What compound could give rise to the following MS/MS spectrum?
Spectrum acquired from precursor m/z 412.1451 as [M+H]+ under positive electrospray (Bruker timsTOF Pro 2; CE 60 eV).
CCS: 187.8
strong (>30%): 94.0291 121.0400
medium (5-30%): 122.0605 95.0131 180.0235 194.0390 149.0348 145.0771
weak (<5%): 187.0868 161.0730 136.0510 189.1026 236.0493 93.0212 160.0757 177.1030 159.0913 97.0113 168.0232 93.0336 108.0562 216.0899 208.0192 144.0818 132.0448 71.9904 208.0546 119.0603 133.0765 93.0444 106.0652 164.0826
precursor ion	C20H22N5O3S+
fragments	194.0390 C8H8N3OS+, 180.0235 C7H6N3OS+, 122.0605 C7H8NO+
formula	C20H21N5O3S
rdbe	13
smiles	CCn1c(SCC(=O)Nc2cccc(N3CCCC3=O)c2)nnc1-c1ccco1
